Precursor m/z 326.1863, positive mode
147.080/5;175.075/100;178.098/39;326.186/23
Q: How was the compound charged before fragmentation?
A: [M+H]+
Q: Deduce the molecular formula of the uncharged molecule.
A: C19H23N3O2
Q: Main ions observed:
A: 178.098 C9H12N3O+; 175.075 C11H11O2+; 147.080 C10H11O+
Q: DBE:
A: 10
Q: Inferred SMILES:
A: O=C(c1cc(C2CC2)oc1C1CC1)N1CCCC(c2ccn[nH]2)C1
Q: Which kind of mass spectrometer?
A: Orbitrap ID-X
Q: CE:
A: NCE 20%
